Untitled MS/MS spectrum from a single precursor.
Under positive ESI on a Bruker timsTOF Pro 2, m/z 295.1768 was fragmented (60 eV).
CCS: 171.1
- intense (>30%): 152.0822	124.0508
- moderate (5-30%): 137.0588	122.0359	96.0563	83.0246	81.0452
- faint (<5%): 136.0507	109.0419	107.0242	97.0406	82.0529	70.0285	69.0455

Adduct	[M+H]+
Formula	C14H22N4O3
Smiles	CCc1cc(NC(=O)N2CCOC3(CCOC3)C2)n(C)n1
Name	N-(3-ethyl-1-methyl-1H-pyrazol-5-yl)-2,6-dioxa-9-azaspiro[4.5]decane-9-carboxamide
